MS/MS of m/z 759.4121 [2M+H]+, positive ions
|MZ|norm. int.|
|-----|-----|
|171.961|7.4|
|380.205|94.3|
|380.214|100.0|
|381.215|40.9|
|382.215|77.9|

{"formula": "C21H25N5O2", "instrument": "Bruker timsTOF Pro 2", "collision_energy": "20 eV", "ccs": "269.4"}
